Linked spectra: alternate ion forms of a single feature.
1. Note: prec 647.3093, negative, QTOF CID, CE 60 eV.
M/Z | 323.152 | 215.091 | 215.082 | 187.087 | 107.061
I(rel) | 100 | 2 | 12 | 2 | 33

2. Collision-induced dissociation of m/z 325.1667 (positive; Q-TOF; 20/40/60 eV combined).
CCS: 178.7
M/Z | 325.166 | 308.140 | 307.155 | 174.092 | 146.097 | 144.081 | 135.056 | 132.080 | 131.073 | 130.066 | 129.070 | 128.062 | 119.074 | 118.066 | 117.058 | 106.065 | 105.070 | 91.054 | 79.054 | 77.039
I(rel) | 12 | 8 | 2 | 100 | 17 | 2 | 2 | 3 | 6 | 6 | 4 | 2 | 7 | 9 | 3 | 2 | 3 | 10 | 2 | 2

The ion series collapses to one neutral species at 324.1583 from 647.3093 as [2M-H]-, 324.1594 from 325.1667 as [M+H]+.
1. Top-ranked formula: C18H20N4O2
2. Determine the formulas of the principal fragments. from the [2M-H]- precursor, 323.152 C18H19N4O2-; 215.082 C12H11N2O2-; 107.061 C6H7N2-
3. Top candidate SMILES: O=C(NCc1cccc(N2CCCC2=O)c1)c1cc(C2CC2)[nH]n1
